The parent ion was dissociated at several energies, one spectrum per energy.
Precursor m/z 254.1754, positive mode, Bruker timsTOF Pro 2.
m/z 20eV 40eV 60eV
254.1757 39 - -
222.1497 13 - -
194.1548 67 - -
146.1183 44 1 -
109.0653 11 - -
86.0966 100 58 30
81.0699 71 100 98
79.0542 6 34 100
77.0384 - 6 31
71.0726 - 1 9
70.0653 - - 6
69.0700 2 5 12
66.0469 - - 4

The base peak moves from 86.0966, C5H12N+, at the lowest energy to 79.0542, C6H7+, at the highest.
Question: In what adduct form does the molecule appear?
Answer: [M+H]+
Question: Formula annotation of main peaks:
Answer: 222.1497 C13H20NO2+; 194.1548 C12H20NO+; 146.1183 C7H16NO2+; 109.0653 C7H9O+; 86.0966 C5H12N+; 81.0699 C6H9+; 79.0542 C6H7+; 77.0384 C6H5+
Question: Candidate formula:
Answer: C14H23NO3
Question: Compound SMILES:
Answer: COC(=O)C(NC(=O)C1CC=CCC1)C(C)(C)C
